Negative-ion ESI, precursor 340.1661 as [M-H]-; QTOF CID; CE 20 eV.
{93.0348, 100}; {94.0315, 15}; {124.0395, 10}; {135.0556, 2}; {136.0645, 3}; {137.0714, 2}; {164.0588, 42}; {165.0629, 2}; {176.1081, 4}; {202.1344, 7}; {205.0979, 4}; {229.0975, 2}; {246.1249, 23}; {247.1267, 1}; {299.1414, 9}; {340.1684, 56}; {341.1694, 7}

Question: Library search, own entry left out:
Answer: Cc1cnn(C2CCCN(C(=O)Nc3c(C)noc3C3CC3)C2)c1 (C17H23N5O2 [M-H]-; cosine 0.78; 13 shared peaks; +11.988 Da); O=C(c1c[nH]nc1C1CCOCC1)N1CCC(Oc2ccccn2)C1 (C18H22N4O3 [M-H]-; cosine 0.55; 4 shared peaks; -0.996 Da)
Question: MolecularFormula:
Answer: C19H23N3O3
Question: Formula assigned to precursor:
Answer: C19H22N3O3-
Question: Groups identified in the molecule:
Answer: urea; benzene ring; piperidine
Question: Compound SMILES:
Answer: Cc1noc(C2CC2)c1NC(=O)N1CCC(Oc2ccccc2)CC1
Question: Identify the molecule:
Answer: N-(5-cyclopropyl-3-methyl-1,2-oxazol-4-yl)-4-phenoxypiperidine-1-carboxamide
